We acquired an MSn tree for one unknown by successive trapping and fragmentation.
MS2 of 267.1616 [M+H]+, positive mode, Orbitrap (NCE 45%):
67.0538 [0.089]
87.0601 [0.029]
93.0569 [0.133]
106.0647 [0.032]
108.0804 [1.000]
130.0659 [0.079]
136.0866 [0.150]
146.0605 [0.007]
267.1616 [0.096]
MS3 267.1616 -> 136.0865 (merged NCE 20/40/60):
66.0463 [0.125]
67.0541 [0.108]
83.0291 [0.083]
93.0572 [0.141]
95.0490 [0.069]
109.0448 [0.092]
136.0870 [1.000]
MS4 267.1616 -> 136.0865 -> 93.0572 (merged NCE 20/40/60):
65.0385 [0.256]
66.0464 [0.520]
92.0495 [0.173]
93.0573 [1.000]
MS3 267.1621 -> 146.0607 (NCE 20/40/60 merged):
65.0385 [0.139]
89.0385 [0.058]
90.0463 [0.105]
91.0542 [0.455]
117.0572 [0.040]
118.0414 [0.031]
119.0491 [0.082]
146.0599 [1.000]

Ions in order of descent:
C13H20FN4O+ -(C6H10FNO)-> C7H10N3+ -(CH3N2)-> C6H7N+
Neutral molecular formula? C13H19FN4O. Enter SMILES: C(F)C1CCCN1C(=O)C1CCc2nnn(C)c2C1.
